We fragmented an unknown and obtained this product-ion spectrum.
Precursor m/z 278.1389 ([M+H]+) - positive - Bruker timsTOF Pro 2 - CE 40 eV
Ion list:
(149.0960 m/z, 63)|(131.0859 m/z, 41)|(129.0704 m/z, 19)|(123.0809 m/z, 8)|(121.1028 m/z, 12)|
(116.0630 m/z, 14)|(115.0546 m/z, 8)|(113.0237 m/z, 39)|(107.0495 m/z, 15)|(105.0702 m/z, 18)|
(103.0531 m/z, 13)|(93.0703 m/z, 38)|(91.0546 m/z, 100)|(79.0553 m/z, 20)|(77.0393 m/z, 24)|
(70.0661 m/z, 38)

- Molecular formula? C15H19NO4
- SMILES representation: CCc1ccc(C2CCCN2C(=O)C2CC2C(=O)O)o1
- Title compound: 2-[2-(5-ethylfuran-2-yl)pyrrolidine-1-carbonyl]cyclopropane-1-carboxylic acid
